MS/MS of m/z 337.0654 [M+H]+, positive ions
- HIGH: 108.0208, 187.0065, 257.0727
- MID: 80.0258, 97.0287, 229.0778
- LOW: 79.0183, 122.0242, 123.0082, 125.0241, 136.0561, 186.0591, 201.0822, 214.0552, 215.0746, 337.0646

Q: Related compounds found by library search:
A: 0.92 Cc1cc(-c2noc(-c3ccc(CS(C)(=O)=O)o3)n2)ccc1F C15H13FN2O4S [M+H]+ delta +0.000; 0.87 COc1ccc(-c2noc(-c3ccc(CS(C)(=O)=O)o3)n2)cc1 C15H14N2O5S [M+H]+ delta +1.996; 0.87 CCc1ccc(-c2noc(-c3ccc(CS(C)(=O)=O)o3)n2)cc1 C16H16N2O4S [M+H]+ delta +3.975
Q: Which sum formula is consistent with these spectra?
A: C15H13FN2O4S
Q: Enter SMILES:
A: Cc1ccc(-c2noc(-c3ccc(CS(C)(=O)=O)o3)n2)cc1F
Q: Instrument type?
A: Bruker timsTOF Pro 2
Q: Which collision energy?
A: stepped 20/40/60 eV
Q: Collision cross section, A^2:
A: 177.3
